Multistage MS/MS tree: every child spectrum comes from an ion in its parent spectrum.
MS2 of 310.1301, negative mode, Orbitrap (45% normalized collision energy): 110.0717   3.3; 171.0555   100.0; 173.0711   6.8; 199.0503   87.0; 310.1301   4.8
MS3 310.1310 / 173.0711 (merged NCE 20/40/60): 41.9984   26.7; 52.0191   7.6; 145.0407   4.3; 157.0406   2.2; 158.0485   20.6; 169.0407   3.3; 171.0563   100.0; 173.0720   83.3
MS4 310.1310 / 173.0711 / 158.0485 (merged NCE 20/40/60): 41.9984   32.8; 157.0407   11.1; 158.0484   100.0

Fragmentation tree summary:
C16H16N5O2-, minus C6H7N3O gives C10H9N2O-, minus CH3 gives C9H6N2O-
Name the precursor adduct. [M-H]-. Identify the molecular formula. C16H17N5O2. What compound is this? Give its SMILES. Cc1n[nH]c(C)c1NC(=O)CCc1nc(=O)c2ccccc2[nH]1.
